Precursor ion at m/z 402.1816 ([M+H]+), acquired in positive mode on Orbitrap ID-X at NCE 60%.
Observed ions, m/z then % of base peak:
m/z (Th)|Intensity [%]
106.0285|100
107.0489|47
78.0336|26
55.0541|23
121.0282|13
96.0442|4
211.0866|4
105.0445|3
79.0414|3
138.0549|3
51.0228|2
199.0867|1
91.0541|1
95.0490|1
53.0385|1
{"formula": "C24H23N3O3", "smiles": "c1cc(C(=O)Nc2ccc(CNC(=O)c3ccccc3OCC3CC3)cc2)ccn1"}
